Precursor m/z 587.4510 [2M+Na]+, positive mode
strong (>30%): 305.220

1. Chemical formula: C16H30N2O2
2. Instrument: Bruker timsTOF Pro 2
3. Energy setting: 20/40/60 eV combined
4. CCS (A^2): 241.4
